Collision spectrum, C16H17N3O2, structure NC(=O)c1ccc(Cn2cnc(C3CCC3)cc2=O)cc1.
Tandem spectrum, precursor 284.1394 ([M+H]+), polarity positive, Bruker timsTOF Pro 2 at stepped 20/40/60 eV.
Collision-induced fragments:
  77.039,8
  79.055,5
  106.066,100
  134.061,65
  256.109,2
  284.140,37
Collision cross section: 176.1
